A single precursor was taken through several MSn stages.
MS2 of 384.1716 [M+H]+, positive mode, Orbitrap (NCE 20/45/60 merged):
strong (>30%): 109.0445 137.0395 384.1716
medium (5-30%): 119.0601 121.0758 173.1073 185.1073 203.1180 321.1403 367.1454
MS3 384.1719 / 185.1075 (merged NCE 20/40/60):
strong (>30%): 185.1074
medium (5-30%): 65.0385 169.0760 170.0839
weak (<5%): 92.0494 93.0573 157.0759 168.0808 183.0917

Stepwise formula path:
C21H23FN3O3+, minus C9H10FNO3 gives C12H13N2+
Q: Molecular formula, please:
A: C21H22FN3O3
Q: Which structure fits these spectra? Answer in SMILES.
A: C1CN(c2ccccc2NC(=O)C2Cc3cc(F)ccc3O2)CCC1C(N)=O
